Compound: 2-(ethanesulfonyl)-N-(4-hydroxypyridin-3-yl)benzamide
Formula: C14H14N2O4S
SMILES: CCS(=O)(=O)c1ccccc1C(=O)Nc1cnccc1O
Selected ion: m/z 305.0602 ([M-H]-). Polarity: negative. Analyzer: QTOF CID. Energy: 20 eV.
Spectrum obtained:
93.001	4
109.040	92
135.020	6
195.012	100
208.065	2
213.067	2
305.061	20
Collision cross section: 165.9
